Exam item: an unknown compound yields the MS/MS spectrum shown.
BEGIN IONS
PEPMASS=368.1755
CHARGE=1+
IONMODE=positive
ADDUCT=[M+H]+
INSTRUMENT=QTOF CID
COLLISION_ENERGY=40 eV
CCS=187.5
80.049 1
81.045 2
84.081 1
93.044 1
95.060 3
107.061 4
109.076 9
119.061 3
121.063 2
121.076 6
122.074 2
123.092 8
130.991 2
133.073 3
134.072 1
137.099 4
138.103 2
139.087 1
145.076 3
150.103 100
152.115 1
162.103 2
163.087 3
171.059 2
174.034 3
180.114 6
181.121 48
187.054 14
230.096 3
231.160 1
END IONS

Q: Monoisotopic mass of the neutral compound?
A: 367.1678
Q: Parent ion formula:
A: C16H26N5O3S+
Q: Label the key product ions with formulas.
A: 230.096 C9H16N3O2S+, 180.114 C9H14N3O+, 150.103 C8H12N3+, 145.076 C9H9N2+, 123.092 C7H11N2+, 121.076 C7H9N2+, 109.076 C6H9N2+, 107.061 C6H7N2+
Q: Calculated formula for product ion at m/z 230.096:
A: C9H16N3O2S+
Q: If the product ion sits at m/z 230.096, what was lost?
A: C7H10N2O
Q: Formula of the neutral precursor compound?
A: C16H25N5O3S
Q: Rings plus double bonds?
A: 7
Q: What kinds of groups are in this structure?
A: sulfonamide; morpholine; imidazole; pyrazole
Q: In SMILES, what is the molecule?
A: CCn1cc(C2CN(S(=O)(=O)c3cn(CC(C)C)cn3)CCO2)cn1
